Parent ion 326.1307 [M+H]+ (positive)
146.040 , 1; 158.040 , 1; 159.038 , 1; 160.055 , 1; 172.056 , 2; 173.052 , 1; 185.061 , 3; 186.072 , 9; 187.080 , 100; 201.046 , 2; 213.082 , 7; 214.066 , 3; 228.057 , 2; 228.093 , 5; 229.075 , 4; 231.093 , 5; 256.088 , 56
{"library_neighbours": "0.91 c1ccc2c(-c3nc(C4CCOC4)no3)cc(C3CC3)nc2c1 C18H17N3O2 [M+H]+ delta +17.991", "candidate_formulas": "C18H16FN3O2 (+2.4 ppm), C16H21FNO3P (-2.7 ppm), C11H13F2N9O (+7.1 ppm); 46 CHNOPSFCl formulas within 10 ppm", "formula": "C18H16FN3O2", "fragments": "256.088 C14H11FN3O+, 228.093 C13H11FN3+, 187.080 C12H10FN+, 186.072 C12H9FN+", "smiles": "Fc1ccc2nc(C3CC3)cc(-c3nc(C4CCOC4)no3)c2c1", "instrument": "Bruker timsTOF Pro 2", "collision_energy": "40 eV", "ccs": "180.7"}
